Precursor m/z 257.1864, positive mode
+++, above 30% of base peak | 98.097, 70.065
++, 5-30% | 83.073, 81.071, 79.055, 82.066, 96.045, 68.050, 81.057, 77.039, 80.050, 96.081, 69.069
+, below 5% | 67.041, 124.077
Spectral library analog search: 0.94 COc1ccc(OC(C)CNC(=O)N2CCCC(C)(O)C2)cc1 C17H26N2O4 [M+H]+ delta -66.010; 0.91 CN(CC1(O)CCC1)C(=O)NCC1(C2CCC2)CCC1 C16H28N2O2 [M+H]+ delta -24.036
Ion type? [M+H]+
Composition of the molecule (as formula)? C13H24N2O3
Can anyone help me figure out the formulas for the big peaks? 98.097 C6H12N+; 83.073 C5H9N+; 70.065 C4H8N+
What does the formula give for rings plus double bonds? 3
Structure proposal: CC1(O)CCCN(C(=O)NC2CCCOCC2)C1
Compound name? 3-hydroxy-3-methyl-N-(oxepan-4-yl)piperidine-1-carboxamide
Instrument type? Bruker timsTOF Pro 2
CE: 60 eV
Collision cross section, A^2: 157.4
